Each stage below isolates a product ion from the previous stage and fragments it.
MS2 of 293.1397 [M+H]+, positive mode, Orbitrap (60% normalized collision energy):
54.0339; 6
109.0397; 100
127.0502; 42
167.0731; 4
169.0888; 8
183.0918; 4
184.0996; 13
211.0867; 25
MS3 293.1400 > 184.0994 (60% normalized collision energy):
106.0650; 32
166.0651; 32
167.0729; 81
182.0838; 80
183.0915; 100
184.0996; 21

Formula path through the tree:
C17H17N4O+ -(C5H5N2O)-> C12H12N2+
State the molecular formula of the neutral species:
C17H16N4O
Inferred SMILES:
Cn1ccc(C(=O)Nc2ccc(Cc3ccncc3)cc2)n1
